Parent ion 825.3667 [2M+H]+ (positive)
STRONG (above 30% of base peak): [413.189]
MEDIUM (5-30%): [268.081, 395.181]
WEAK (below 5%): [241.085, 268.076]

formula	C20H26F2N2O5
groups	amide; alcohol; methoxy; benzene ring; piperidine; pyrrolidine
smiles	COCC1(O)CCN(C(=O)C2CCCN2C(=O)c2ccccc2OC(F)F)CC1
instrument	Bruker timsTOF Pro 2
collision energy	20 eV
ccs	280.5
